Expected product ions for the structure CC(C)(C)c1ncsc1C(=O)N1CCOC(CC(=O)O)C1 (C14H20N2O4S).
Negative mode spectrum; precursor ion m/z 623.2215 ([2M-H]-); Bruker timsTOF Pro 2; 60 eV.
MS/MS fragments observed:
86.027,0.07
113.043,0.43
140.054,1.00 (C7H10NS-)
184.043,0.18
223.090,0.05 (C11H15N2OS-)
Ion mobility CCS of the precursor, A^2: 238.5
